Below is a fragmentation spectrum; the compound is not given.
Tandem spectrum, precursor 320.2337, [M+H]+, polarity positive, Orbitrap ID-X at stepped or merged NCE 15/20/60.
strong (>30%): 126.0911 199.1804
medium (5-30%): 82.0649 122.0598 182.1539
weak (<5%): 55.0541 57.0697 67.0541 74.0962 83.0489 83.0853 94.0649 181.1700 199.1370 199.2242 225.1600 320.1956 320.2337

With [M+H]+ as the ion type, we get M = 320.2337 - 1.0073 = 319.2264.
Note: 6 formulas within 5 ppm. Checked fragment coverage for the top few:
C11H29N9S -0.8 ppm, 21%
C18H29N3O2 +1.4 ppm, 99%
C15H30FN3O3 -2.2 ppm, 94%
C16H34NO3P -3.8 ppm, 46%
Fragment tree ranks C18H29N3O2 first (+1.4 ppm, RDBE 6).
Major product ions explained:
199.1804 C11H23N2O+, loss of C7H7NO
182.1539 C11H20NO+, loss of C7H10N2O
126.0911 C7H12NO+, loss of C11H18N2O
122.0598 C7H8NO+, loss of C11H22N2O
82.0649 C5H8N+, loss of C13H22N2O2
Rough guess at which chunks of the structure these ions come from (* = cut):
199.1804 *N1CCC(CC(=O)NCCCC)CC1
182.1539 *CCC(CC*)CC(=O)NCCCC
122.0598 *C(=O)c1[nH]c(C)cc1C
82.0649 *C1CCN(*)CC1
Everything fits c1(C(=O)N2CCC(CC(=O)NCCCC)CC2)[nH]c(C)cc1C, a C18H29N3O2 molecule.
